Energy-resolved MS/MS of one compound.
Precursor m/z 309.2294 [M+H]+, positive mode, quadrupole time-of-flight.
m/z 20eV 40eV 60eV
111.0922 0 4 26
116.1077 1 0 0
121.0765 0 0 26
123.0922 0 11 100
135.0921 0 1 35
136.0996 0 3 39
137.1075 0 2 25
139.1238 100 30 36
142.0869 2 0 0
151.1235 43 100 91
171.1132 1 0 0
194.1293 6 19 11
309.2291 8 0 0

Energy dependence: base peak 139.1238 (C8H15N2+) at low CE -> 123.0922 (C7H11N2+) at high CE.
{"fragments": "194.1293 C10H16N3O+, 151.1235 C9H15N2+, 139.1238 C8H15N2+, 137.1075 C8H13N2+, 136.0996 C8H12N2+, 135.0921 C8H11N2+, 123.0922 C7H11N2+, 121.0765 C7H9N2+", "formula": "C16H28N4O2", "smiles": "n1(C)nc(CC)c(CNC(=O)NCC2(C)CCCO2)c1CC"}
